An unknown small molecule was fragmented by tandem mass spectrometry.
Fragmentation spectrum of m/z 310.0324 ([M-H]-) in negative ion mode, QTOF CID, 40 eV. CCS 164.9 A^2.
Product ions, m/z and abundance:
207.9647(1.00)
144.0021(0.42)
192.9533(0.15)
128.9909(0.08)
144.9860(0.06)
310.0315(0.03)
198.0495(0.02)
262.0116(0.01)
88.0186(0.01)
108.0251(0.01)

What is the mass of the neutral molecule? 311.0394
Best-fit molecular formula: C11H15ClFNO4S
Structure, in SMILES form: CC(CO)(CO)CNS(=O)(=O)c1cc(F)cc(Cl)c1
